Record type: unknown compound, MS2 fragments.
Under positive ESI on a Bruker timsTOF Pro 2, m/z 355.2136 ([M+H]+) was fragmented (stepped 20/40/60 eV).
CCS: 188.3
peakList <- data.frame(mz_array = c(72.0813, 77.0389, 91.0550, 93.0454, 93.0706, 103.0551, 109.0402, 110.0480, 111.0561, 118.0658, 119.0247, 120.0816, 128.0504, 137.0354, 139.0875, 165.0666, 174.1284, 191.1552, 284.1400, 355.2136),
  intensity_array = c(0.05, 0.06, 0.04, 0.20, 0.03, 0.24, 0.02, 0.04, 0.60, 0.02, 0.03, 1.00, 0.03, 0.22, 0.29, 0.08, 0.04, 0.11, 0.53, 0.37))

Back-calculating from [M+H]+, 355.2136 - 1.0073 yields a neutral mass of 354.2063 Da.
39 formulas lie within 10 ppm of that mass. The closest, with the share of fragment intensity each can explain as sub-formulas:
C17H27FN4O3 -1.1 ppm, 85%
C20H26N4O2 +2.1 ppm, 100%
C18H31N2O3P -2.6 ppm, 85%
C13H23FN10O +6.5 ppm, 92%
C17H30N4O2S -7.4 ppm, 85%
Fragment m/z 137.0354 (C6H5N2O2+) is derivable from C20H26N4O2 only; C13H23FN10O lacks the atoms for it.
Result: C20H26N4O2 explains the most MS/MS signal at +2.1 ppm, RDBE 10.
Fragments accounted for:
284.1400 C16H18N3O2+, loss of pyrrolidine (C4H9N)
139.0875 C7H11N2O+, loss of C13H16N2O
120.0816 C8H10N+, loss of C12H17N3O2
111.0561 C5H7N2O+, loss of C15H20N2O
103.0551 C8H7+, loss of C12H20N4O2
Suggested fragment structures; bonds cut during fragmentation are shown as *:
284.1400 *C(CNC(=O)Nc1cccnc1OCC)c1ccccc1
139.0875 *Nc1cccnc1OCC
120.0816 *NCC(*)c1ccccc1
111.0561 *Nc1cccnc1O*
It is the C20H26N4O2 compound drawn as CCOc1ncccc1NC(=O)NCC(c1ccccc1)N1CCCC1.
